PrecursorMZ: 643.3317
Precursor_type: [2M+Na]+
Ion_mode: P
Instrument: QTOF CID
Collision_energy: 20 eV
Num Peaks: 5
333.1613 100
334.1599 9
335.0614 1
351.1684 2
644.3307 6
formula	C16H26N2O2S
